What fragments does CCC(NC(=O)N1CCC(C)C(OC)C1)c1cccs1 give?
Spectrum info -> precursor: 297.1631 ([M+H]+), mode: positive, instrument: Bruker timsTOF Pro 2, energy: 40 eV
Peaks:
Intense (>30%) at m/z 97.011 125.043.
Moderate (5-30%) at m/z 96.082 98.097 156.103.
Faint (<5%) at m/z 70.065 88.040 91.054 112.113 124.076.
Collision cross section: 166.1
